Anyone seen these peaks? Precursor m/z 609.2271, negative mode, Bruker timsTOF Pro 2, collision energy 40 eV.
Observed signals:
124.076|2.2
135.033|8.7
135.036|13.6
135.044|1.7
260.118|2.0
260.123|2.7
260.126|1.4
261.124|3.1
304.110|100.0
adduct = [2M-H]-
neutral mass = 305.1176
formula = C15H16FN3O3
precursor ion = C30H31F2N6O6-
fragments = 304.110 C15H15FN3O3-; 135.036 C7H4FN2-
rdbe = 9
groups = carboxylic acid; amide; pyridine; piperidine; imidazole; aryl fluoride
smiles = O=C(O)CC1CCN(C(=O)c2ncc3c(F)cccn23)CC1
